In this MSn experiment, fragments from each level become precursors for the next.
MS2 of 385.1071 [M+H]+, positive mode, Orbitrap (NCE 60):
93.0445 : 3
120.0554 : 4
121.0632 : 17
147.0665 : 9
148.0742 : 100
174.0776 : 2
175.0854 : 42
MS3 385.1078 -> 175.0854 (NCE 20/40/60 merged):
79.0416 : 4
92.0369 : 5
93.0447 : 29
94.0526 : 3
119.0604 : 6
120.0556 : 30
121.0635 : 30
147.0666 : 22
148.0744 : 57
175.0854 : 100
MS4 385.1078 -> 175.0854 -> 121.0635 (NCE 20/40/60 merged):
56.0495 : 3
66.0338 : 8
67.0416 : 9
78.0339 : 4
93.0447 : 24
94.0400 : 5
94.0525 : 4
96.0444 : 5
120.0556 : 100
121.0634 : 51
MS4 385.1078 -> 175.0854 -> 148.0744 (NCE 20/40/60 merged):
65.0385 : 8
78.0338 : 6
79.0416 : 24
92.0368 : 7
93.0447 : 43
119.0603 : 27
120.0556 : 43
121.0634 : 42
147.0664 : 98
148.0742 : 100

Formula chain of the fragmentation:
C17H17N6O3S+ -(C9H8NO3S)-> C8H9N5+ -(C2H2N2)-> C6H7N3+
C17H17N6O3S+ -(C9H8NO3S)-> C8H9N5+ -(CHN)-> C7H8N4+
formula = C17H16N6O3S
smiles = c1(-c2nncn2C)cncc(NS(=O)(=O)c2ccc3c(c2)CCC(=O)N3)c1
